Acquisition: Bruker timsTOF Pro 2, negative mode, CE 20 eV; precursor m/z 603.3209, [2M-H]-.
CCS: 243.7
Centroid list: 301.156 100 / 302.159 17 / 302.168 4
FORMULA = C17H22N2O3
FRAGMENTS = 301.156 C17H21N2O3-
